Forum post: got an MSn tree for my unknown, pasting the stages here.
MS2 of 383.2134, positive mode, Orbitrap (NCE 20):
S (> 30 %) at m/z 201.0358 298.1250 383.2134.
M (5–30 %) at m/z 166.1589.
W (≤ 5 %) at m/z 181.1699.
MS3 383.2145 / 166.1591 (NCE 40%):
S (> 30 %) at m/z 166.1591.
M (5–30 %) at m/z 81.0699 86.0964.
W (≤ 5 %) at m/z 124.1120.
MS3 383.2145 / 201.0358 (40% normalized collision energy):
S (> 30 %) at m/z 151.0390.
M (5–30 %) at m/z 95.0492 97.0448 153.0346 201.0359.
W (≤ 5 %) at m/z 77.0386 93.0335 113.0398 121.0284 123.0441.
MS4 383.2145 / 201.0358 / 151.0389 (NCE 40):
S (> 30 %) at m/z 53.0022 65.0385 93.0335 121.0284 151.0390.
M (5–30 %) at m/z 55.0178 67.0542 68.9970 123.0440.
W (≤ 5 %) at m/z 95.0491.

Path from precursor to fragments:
C20H29F2N2O3+, minus C9H9F2NO3 gives C11H20N+
C20H29F2N2O3+, minus C11H22N2 gives C9H7F2O3+, minus CF2 gives C8H7O3+
Question: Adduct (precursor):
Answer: [M+H]+
Question: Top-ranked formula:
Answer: C20H28F2N2O3
Question: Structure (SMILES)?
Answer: FC(F)Oc1cc2c(cc1CNC1CCC(N3CCCCC3)CC1)OCO2
